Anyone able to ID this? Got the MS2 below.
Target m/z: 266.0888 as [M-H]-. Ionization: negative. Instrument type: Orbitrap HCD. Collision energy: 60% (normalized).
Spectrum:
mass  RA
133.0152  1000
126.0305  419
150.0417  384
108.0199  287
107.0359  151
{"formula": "C10H13N5O4", "groups": "alcohol, imidazole, pyrimidine", "smiles": "Nc1nc(=O)c2ncn(C3CC(O)C(CO)O3)c2[nH]1", "name": "Deoxyguanosine"}
